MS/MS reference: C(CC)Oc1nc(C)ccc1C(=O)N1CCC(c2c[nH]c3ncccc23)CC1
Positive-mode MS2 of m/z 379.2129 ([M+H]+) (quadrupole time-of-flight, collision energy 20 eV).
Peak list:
strong (>30%): 178.087 337.167 379.214
medium (5-30%): 136.040 202.135
CCS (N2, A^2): 200.5
